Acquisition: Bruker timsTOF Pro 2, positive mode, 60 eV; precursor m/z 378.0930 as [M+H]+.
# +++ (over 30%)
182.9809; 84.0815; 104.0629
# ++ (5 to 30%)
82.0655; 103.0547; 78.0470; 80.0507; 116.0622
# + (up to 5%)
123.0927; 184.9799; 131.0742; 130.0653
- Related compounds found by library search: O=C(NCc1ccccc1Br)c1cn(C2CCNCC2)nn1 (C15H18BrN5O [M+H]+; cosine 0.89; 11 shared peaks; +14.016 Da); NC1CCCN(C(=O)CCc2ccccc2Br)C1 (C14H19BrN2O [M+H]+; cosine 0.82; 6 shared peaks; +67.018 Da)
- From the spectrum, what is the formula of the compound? C16H20BrN5O
- Annotate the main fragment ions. 182.9809 C8H8Br+; 131.0742 C9H9N+; 104.0629 C8H8+; 103.0547 C8H7+; 84.0815 C5H10N+; 82.0655 C5H8N+
- Resolved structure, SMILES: n1nn(C2CCNCC2)cc1C(=O)NCc1ccc(Br)cc1C
